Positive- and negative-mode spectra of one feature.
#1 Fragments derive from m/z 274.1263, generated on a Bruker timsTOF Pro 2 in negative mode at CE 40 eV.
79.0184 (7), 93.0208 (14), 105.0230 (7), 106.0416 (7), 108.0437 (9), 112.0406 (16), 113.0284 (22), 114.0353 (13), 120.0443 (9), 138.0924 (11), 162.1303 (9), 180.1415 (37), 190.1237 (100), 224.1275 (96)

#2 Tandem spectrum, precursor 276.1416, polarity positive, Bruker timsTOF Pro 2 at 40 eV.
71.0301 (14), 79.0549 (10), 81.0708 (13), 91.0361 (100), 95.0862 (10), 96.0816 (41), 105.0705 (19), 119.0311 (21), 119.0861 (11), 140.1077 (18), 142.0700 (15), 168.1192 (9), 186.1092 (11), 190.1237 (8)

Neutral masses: 275.1336 from 274.1263 as [M-H]-; 275.1343 from 276.1416 as [M+H]+.
- Which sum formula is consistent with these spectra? C13H19F2NO3
- List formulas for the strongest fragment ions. from the [M-H]- precursor, 190.1237 C12H16NO-, 180.1415 C11H18NO-, 113.0284 C5H4FNO-, 112.0406 C5H6NO2-, 93.0208 C5H3NO-
- Annotation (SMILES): CC1(C(=O)N2CCCC(CCC(=O)O)C2)CC1(F)F
